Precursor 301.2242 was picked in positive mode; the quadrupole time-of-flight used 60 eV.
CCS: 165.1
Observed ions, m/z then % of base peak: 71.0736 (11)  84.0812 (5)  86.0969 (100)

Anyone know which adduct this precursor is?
[M+H]+
Neutral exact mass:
300.2161
Neutral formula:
C14H28N4O3
Assigned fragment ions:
86.0969 C5H12N+; 84.0812 C5H10N+; 71.0736 C4H9N+
Functional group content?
amide, tertiary amine, morpholine
Translate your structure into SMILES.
CCC(C(=O)N1CCOC(CN(C)CC(N)=O)C1)N(C)C
Assigned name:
2-[({4-[2-(dimethylamino)butanoyl]morpholin-2-yl}methyl)(methyl)amino]acetamide
